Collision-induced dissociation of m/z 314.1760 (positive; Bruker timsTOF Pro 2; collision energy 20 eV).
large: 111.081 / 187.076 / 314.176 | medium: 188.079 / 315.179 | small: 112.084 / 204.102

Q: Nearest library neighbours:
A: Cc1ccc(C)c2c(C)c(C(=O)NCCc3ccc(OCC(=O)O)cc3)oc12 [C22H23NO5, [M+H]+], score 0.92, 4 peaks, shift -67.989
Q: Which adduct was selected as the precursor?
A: [M+H]+
Q: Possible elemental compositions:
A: C12H23N7OS (+0.8 ppm), C19H23NO3 (+3.0 ppm), C13H24N5O2P (+6.3 ppm), C14H21F2N5O (-8.6 ppm), C9H27N7OS2 (-10.0 ppm); 26 CHNOPSFCl formulas within 10 ppm
Q: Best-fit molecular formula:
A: C19H23NO3
Q: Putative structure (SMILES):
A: Cc1ccc(C)c2c(C)c(C(=O)NC3(C4CCOC4)CC3)oc12
